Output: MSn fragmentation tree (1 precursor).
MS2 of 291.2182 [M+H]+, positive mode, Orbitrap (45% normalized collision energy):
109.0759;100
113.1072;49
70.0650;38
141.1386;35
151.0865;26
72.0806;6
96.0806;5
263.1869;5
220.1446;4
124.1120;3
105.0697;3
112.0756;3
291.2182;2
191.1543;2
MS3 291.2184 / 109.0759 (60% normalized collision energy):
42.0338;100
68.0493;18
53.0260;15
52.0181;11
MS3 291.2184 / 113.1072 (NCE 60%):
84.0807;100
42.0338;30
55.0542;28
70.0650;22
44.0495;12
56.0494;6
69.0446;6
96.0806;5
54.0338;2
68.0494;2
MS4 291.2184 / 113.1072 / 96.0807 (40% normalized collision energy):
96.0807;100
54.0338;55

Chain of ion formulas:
C16H27N4O+, minus C10H18N2O gives C6H9N2+
C16H27N4O+, minus C10H14N2O gives C6H13N2+, minus H3N gives C6H10N+
1. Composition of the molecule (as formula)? C16H26N4O
2. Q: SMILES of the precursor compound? Cc1n[nH]c(C)c1CCC(=O)N1CCC(N2CCCC2)C1
